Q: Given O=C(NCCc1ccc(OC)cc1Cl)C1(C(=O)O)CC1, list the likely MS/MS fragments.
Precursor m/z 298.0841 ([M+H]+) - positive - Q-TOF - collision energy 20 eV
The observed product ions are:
<pre>
169.042 / 100 <C9H10ClO+>
280.074 / 94 <C14H15ClNO3+>
155.026 / 35 <C8H8ClO+>
298.086 / 14 <C14H17ClNO4+>
97.029 / 11 <C5H5O2+>
212.048 / 10 <C10H11ClNO2+>
113.024 / 6 <C5H5O3+>
262.064 / 6 <C14H13ClNO2+>
</pre>
Collision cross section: 164.8
